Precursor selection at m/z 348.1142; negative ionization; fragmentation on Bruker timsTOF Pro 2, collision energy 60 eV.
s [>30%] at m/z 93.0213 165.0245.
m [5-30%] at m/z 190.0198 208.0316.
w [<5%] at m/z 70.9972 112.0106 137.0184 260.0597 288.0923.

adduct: [M-H]-
formula: C15H19N5O3S
name: methyl 1-[4-methyl-2-(4H-1,2,4-triazol-3-yl)-1,3-thiazole-5-amido]cyclohexane-1-carboxylate
smiles: COC(=O)C1(NC(=O)c2sc(-c3nnc[nH]3)nc2C)CCCCC1
